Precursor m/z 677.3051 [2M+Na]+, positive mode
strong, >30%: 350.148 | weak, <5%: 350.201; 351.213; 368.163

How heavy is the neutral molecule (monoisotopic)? 327.1583
Deduce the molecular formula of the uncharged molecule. C18H21N3O3
Instrument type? Bruker timsTOF Pro 2
Collision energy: 60 eV
CCS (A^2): 265.5
